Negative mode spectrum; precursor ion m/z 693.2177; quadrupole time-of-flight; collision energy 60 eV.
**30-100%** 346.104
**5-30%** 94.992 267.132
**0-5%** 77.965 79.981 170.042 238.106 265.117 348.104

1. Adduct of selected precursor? [2M-H]-
2. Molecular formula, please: C14H19F2N3O3S
3. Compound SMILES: NS(=O)(=O)NCC1CCCN(C(=O)c2ccc(C(F)F)cc2)C1
